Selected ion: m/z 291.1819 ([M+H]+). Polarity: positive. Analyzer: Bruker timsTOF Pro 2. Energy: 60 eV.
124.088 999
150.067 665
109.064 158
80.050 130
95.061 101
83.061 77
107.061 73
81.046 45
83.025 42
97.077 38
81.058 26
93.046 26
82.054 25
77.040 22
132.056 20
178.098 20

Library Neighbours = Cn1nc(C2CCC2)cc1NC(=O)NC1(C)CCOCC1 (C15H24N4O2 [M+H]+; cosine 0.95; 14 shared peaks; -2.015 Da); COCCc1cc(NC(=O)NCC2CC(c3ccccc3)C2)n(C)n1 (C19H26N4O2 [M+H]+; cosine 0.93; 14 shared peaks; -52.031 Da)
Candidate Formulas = C15H22N4O2 (+1.2 ppm), C13H27N2O3P (-4.5 ppm), C10H22F4N4O (+5.7 ppm), C8H19FN10O (+6.5 ppm); 11 CHNOPSFCl formulas within 10 ppm
Formula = C15H22N4O2
Fragments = 150.067 C7H8N3O+; 124.088 C6H10N3+; 109.064 C7H9O+; 95.061 C5H7N2+; 80.050 C5H6N+
Rdbe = 7
Smiles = Cn1nc(C2CCC2)cc1NC(=O)NC1CC2CCC1O2
Name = 3-(3-cyclobutyl-1-methyl-1H-pyrazol-5-yl)-1-{7-oxabicyclo[2.2.1]heptan-2-yl}urea
